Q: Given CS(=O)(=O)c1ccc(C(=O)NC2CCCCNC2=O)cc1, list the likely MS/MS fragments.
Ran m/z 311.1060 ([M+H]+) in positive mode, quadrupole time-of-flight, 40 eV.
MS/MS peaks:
strong (>30%): 183.011 [C8H7O3S+] 121.029 [C7H5O2+] 84.081 [C5H10N+]
medium (5-30%): 93.034 [C6H5O+] 182.028 [C8H8NO2S+] 112.076 [C6H10NO+]
weak (<5%): 120.021 [C7H4O2+]
Ion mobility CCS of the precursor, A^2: 177.7
